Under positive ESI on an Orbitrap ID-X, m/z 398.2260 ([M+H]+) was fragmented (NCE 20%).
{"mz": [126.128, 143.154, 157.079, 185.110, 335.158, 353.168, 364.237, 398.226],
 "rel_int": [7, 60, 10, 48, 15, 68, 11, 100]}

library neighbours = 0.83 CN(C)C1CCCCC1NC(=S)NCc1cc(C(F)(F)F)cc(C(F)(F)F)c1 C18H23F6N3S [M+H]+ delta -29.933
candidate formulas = C23H31N3OS (-0.2 ppm), C22H33ClFNO2 (+0.9 ppm), C17H34Cl2FN5 (+3.0 ppm), C18H31F4N3S (+3.1 ppm), C13H32N7O5P (-3.9 ppm); 29 CHNOPSFCl formulas within 5 ppm
formula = C23H31N3OS
fragments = 353.168 C21H25N2OS+; 335.158 C21H23N2S+; 185.110 C9H17N2S+; 157.079 C7H13N2S+; 143.154 C8H19N2+; 126.128 C8H16N+
smiles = CN(C)C1CCCCC1NC(=S)NC(c1ccccc1)C(O)c1ccccc1
